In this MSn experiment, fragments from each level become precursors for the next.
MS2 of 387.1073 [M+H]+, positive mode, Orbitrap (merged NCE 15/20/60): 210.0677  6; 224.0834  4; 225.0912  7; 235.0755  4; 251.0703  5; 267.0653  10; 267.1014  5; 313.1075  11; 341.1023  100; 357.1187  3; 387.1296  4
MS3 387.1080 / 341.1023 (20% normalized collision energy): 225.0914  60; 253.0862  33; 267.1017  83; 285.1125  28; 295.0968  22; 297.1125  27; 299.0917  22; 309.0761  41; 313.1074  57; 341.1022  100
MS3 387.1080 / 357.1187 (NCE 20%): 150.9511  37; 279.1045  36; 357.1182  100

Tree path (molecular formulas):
C20H19O8+, minus CH2O2 gives C19H17O6+
Molecular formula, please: C20H18O8. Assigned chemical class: Benzenoids > Benzene and substituted derivatives > Biphenyls and derivatives. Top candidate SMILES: COc1cc(-c2ccc(O)cc2)c(OC)c(O)c1C1=CC(=O)OC1CC(=O)O. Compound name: Terphenolide.
